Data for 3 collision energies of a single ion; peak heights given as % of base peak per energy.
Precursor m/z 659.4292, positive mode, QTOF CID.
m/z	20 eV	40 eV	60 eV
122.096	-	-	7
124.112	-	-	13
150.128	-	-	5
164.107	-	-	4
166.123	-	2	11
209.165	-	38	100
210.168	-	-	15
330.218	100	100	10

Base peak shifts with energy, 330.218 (C19H28N3O2+) first, then 209.165 (C12H21N2O+) at the top of the ramp.
Which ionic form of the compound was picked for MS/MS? [2M+H]+
What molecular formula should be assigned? C19H27N3O2
Canonical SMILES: CC(=O)N1CC2CCCC(NC(C)C(=O)Nc3ccccc3)C2C1
